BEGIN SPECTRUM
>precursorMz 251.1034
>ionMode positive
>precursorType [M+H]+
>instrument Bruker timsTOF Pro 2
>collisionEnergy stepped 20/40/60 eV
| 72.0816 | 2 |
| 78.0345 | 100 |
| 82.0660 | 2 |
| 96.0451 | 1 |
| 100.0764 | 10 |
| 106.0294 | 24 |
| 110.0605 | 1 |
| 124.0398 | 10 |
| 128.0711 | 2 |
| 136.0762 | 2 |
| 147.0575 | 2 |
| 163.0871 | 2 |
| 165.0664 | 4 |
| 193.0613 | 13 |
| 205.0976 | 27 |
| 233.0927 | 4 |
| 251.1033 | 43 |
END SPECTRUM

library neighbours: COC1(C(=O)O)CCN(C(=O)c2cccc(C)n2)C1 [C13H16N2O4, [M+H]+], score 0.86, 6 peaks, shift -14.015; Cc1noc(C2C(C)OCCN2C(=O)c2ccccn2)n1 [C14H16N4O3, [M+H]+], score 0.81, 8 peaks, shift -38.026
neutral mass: 250.0954
formula: C12H14N2O4
smiles: CC1CN(C(=O)c2ccccn2)CC(C(=O)O)O1
